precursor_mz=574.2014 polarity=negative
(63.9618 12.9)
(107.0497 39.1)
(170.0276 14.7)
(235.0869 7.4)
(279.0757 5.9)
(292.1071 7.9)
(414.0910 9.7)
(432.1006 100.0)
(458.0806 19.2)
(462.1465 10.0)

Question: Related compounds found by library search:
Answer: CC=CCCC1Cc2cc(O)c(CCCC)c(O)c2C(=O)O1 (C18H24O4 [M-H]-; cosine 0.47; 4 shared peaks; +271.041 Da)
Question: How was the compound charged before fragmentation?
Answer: [M-H]-
Question: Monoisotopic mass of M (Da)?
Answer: 575.2090
Question: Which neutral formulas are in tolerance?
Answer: C31H33N3O6S (-0.6 ppm), C37H31F2NOS (-1.3 ppm), C40H25N5 (-4.0 ppm); 268 CHNOPSFCl formulas within 5 ppm
Question: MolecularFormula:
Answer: C31H33N3O6S
Question: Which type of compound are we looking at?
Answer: Benzenoids > Benzene and substituted derivatives > Benzenesulfonamides
Question: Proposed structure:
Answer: c1c(C(=O)NS(=O)(=O)c2ccccc2C)ccc(Cc2cn(C)c3ccc(NC(=O)OC4CCCC4)cc23)c1OC
Question: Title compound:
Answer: zafirlukast
Question: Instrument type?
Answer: Orbitrap ID-X
Question: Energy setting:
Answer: 60% (normalized)
